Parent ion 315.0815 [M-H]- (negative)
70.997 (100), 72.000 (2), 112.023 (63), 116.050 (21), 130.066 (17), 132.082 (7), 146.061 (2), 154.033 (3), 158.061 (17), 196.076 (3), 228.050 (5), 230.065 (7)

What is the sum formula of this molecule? C16H16N2O3S. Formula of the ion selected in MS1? C16H15N2O3S-. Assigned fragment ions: 158.061 C10H8NO-, 116.050 C8H6N-, 112.023 C5H6NS-. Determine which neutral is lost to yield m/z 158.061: C6H7NO2S. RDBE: 10. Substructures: carboxylic acid; amide; benzene ring; thiazole. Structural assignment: Cc1nc(C)c(C(=O)N2CC(CC(=O)O)c3ccccc32)s1. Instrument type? Bruker timsTOF Pro 2. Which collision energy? 40 eV. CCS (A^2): 180.9.
